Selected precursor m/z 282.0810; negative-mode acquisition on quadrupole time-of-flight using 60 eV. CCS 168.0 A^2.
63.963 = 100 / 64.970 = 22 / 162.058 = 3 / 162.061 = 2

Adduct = [M-H]-
Neutral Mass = 283.0878
Formula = C13H17NO4S
Smiles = O=C(O)c1cccc(S(=O)(=O)N2CCCCCC2)c1
